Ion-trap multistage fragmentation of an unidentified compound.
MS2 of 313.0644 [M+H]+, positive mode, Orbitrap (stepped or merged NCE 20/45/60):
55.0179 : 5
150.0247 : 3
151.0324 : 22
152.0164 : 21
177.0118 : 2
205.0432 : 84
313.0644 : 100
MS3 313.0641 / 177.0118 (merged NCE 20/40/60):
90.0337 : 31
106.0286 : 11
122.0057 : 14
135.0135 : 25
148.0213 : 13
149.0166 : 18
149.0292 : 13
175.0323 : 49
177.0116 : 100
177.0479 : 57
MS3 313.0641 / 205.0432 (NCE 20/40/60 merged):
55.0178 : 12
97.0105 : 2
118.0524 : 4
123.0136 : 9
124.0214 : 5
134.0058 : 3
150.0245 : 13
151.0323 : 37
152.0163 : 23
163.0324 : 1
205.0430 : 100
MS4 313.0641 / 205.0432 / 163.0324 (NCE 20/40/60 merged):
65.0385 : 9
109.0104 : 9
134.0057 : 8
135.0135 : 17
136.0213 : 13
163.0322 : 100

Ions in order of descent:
C16H13N2O3S+, minus C8H8O2 gives C8H5N2OS+
C16H13N2O3S+, minus C6H4O2 gives C10H9N2OS+, minus C2H2O gives C8H7N2S+
formula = C16H12N2O3S
smiles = O=C(Nc1ccc2ncsc2c1)C1COc2ccccc2O1
